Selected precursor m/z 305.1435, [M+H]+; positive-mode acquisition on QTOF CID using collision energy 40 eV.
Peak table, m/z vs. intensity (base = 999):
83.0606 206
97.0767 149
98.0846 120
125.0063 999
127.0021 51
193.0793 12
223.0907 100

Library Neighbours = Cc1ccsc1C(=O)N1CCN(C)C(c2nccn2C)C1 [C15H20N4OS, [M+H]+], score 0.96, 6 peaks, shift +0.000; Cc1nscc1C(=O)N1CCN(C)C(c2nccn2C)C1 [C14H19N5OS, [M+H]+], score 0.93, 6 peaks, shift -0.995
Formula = C15H20N4OS
Precursor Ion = C15H21N4OS+
Fragments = 125.0063 C6H5OS+, 97.0767 C5H9N2+, 83.0606 C4H7N2+
Smiles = Cc1ccc(C(=O)N2CCN(C)C(c3nccn3C)C2)s1
